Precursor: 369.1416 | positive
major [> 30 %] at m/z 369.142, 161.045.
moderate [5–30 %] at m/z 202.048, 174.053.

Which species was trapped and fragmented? [M+Na]+. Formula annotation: C18H22N2O5. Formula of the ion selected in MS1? C18H22N2NaO5+. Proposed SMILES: COc1ccccc1OCCNC(=O)Cn1cc(OC)c(=O)cc1C. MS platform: Orbitrap ID-X. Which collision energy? stepped or merged NCE 20/45/60.
